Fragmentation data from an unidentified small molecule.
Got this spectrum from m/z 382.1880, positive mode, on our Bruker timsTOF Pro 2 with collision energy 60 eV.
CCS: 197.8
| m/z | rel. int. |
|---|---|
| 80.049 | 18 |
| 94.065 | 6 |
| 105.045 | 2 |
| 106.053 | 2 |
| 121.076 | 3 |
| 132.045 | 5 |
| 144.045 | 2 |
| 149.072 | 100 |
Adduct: [M+H]+
Monoisotopic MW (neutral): 381.1801
Annotate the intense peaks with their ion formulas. 149.072 C8H9N2O+, 132.045 C8H6NO+, 121.076 C7H9N2+
What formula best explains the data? C20H23N5O3
SMILES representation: C1(C)Cc2c(nn(C)c2C(=O)NCc2nc3ccccc3c(=O)n2C)C(C)O1
